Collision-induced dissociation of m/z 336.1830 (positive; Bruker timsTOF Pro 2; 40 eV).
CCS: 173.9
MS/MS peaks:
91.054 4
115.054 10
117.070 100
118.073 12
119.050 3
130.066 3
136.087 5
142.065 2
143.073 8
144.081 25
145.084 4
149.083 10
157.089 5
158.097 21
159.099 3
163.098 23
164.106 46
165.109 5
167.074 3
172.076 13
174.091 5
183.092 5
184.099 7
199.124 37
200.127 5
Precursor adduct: [M+H]+. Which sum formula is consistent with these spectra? C19H21N5O. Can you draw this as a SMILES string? Cc1ccc(-c2nc(CN3CCn4c(nnc4C4CC4)C3)co2)cc1. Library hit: 4-({3-cyclopropyl-5H,6H,7H,8H-[1,2,4]triazolo[4,3-a]pyrazin-7-yl}methyl)-2-(4-methylphenyl)-1,3-oxazole.
